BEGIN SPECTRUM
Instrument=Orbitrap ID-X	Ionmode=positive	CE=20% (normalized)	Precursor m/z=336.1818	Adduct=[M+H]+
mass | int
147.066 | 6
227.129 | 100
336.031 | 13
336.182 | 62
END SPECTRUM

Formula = C19H21N5O
Name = 4-[4-(1,3-benzoxazol-2-yl)piperazin-1-yl]-5,6,7,8-tetrahydroquinazoline
Smiles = c1ccc2oc(N3CCN(c4ncnc5c4CCCC5)CC3)nc2c1
